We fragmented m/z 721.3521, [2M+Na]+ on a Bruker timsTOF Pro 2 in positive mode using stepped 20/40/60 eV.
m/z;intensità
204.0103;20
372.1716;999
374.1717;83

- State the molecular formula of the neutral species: C18H27N3O2S
- Which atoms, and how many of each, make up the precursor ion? C36H54N6NaO4S2+
- Formula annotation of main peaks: 372.1716 C18H27N3NaO2S+
